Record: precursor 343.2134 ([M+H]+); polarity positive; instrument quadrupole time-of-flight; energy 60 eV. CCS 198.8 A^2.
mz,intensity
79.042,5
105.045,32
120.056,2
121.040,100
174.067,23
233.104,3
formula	C19H26N4O2
smiles	CN(C(=O)CCc1nc(-c2ccncc2)no1)C1CCCCCCC1
